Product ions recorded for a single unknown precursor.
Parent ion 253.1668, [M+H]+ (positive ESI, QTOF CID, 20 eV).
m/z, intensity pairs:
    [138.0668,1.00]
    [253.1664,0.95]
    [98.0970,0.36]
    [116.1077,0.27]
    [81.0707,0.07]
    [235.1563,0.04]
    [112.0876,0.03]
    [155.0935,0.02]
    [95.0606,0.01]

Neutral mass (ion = [M+H]+): 253.1668 - 1.0073 = 252.1595 Da.
Filtering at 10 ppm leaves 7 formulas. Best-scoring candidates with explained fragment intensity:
C9H21FN4O3 -1.0 ppm, 94%
C10H25N2O3P -3.0 ppm, 96%
C12H20N4O2 +3.6 ppm, 100%
C7H21ClN8 +7.0 ppm, 76%
Of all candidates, C12H20N4O2 explains the product ions best (+3.6 ppm, RDBE 5).
Annotated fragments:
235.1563 C12H19N4O+, loss of water (H2O)
138.0668 C6H8N3O+, loss of C6H13NO
116.1077 C6H14NO+, loss of C6H7N3O
98.0970 C6H12N+, loss of C6H9N3O2
81.0707 C6H9+, loss of C6H12N4O2
With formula C12H20N4O2, the structure that explains the spectrum is Cc1nn(C)cc1NC(=O)NC1CCCCC1O.
